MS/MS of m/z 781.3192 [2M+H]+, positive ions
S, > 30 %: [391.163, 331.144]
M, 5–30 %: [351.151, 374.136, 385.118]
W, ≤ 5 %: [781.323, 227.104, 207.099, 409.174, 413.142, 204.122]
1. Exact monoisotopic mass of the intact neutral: 390.1555
2. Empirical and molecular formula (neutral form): C21H21F3N2O2
3. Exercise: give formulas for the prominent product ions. 391.163 C21H22F3N2O2+, 374.136 C21H19F3NO2+, 351.151 C21H20FN2O2+, 331.144 C21H19N2O2+
4. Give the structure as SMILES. NC(=O)c1cccc(NC(=O)C2(c3cccc(C(F)(F)F)c3)CCCCC2)c1
5. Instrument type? Bruker timsTOF Pro 2
6. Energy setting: 20/40/60 eV combined
7. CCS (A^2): 269.5
